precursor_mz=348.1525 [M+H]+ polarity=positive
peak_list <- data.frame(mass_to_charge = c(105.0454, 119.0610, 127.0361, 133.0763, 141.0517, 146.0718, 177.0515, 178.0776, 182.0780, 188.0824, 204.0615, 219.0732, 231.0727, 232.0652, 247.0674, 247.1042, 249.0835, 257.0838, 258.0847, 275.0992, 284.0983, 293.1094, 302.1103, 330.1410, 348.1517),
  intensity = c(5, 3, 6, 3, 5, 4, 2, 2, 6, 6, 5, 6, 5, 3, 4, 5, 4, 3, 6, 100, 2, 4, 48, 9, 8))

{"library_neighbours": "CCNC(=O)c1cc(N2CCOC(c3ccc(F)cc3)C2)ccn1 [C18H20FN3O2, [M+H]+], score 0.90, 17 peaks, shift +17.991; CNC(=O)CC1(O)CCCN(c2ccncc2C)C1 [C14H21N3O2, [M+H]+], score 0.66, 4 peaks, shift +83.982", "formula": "C18H19F2N3O2", "smiles": "CCNC(=O)c1cc(N2CCOC(c3ccc(F)c(F)c3)C2)ccn1", "instrument": "Bruker timsTOF Pro 2", "collision_energy": "40 eV", "ccs": "184.3"}
